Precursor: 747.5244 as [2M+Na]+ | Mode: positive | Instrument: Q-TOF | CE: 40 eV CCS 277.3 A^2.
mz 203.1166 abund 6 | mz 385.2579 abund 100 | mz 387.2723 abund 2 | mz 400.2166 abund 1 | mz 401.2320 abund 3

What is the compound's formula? C20H34N4O2. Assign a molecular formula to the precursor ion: C40H68N8NaO4+. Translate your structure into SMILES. COc1c(C)cnc(CN(C)C(=O)NC2CC(C)(C)NC(C)(C)C2)c1C. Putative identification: 3-[(4-methoxy-3,5-dimethylpyridin-2-yl)methyl]-3-methyl-1-(2,2,6,6-tetramethylpiperidin-4-yl)urea.
